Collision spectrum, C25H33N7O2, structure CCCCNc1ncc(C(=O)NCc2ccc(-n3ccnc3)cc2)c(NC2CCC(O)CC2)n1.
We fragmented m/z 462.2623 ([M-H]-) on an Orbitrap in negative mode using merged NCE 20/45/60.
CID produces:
# >30%
165.1145 [C8H13N4-],462.2611 [C25H32N7O2-]
# 5-30%
67.0298 [C3H3N2-],97.0769,109.0517,191.1301 [C10H15N4-]
# <5%
143.0614 [C9H7N2-],198.0667 [C11H8N3O-],263.1875 [C14H23N4O-],347.1625 [C19H19N6O-]
